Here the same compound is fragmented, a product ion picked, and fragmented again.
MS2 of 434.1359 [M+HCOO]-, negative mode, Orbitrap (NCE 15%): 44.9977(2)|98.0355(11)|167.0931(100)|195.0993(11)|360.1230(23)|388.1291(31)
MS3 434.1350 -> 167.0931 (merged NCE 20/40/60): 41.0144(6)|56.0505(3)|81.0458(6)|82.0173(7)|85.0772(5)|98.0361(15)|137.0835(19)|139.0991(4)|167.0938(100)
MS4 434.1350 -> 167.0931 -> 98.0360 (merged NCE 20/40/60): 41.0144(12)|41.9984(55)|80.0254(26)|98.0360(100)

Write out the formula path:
C18H21ClN7O4- -(C11H10ClN3O3)-> C7H11N4O-
Question: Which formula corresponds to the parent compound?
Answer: C17H20ClN7O2
Question: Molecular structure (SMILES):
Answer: O=C(Cn1cnnn1)N1CCN(C(=O)NC2CCc3c(Cl)cccc32)CC1
